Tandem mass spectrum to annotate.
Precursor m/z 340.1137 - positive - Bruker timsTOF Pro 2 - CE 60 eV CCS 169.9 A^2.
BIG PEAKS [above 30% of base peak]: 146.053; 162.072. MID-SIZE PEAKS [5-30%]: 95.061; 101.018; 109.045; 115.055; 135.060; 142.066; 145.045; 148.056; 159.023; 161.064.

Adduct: [M+H]+
Formula: C15H18FN3O3S
Groups: alcohol, sulfonamide, benzene ring, pyrrolidine, imidazole, aryl fluoride
Smiles: Cc1nc(S(=O)(=O)N2CC(O)CC2c2ccc(F)cc2)cn1C
